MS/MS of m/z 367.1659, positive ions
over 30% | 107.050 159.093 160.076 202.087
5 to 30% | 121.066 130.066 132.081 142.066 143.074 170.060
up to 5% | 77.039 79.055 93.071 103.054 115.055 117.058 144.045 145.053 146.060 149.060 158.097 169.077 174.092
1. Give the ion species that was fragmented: [M+H]+
2. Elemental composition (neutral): C21H22N2O4
3. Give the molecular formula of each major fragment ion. 202.087 C12H12NO2+; 160.076 C10H10NO+; 159.093 C10H11N2+; 121.066 C8H9O+; 107.050 C7H7O+
4. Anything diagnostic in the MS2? 159.093 = tryptophan immonium; 130.066 = indolylmethyl (quinolinium); 77.039 = phenyl
5. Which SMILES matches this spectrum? COC(=O)C(Cc1c[nH]c2ccccc12)NC(=O)CCc1ccccc1O
6. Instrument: Bruker timsTOF Pro 2
7. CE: 40 eV
8. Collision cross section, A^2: 182.1
